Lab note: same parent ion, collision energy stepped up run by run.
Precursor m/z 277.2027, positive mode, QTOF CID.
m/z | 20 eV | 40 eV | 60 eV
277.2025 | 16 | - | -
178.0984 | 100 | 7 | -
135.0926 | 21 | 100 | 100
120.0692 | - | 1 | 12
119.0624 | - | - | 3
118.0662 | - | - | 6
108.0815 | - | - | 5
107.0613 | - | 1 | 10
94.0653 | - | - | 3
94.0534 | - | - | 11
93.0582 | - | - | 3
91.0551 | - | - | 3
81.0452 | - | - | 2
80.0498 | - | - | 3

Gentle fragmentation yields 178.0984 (C9H12N3O+) as the main ion, while stronger fragmentation makes 135.0926 (C8H11N2+) the main ion.
Precursor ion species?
[M+H]+
MolecularFormula:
C15H24N4O
Enter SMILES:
C1CCCn2cc(CNC(=O)N3CCCC(C)C3)nc21
